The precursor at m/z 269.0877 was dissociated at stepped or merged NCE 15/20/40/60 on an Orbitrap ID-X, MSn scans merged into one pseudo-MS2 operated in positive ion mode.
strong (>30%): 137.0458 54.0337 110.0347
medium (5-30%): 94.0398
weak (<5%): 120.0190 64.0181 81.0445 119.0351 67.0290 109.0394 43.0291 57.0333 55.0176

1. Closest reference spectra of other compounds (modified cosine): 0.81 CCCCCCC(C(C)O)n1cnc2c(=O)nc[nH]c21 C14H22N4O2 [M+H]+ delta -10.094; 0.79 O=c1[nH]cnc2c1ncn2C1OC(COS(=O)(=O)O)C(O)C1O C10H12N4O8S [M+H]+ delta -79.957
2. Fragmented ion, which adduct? [M+H]+
3. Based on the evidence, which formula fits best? C10H12N4O5
4. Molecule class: Nucleosides, nucleotides, and analogues > Pyrazolo3,4-dpyrimidine glycosides
5. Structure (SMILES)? OCC1OC(n2ncc3c(O)ncnc32)C(O)C1O
